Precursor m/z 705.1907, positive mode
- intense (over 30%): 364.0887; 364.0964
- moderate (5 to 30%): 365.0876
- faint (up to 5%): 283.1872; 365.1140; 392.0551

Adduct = [2M+Na]+
Formula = C15H17F2N3O2S
Instrument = Bruker timsTOF Pro 2
Collision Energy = 40 eV
Ccs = 254.2
